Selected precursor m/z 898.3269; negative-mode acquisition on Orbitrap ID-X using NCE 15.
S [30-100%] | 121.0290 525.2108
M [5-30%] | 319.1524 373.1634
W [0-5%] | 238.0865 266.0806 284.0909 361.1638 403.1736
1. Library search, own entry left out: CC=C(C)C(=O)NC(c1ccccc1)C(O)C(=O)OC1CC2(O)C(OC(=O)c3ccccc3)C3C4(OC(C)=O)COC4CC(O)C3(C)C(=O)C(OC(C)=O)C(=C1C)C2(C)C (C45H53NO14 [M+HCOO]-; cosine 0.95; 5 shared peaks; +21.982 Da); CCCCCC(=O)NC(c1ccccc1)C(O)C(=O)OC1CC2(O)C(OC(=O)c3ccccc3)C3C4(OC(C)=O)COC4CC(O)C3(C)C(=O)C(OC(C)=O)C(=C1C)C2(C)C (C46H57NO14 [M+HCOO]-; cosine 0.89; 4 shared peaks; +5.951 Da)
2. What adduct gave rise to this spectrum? [M+HCOO]-
3. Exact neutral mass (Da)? 853.3310
4. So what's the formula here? C47H51NO14
5. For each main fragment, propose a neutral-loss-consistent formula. 525.2108 C29H33O9-; 319.1524 C18H23O5-; 266.0806 C16H12NO3-; 238.0865 C15H12NO2-; 121.0290 C7H5O2-
